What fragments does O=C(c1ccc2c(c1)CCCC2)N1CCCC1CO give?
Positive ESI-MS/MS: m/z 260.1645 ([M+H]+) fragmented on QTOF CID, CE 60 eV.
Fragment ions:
65.0388 22; 91.0546 1000; 103.0550 51; 115.0547 189; 116.0624 333; 127.0544 33; 128.0625 74; 129.0704 152; 131.0860 123; 159.0815 74
CCS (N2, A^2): 164.4
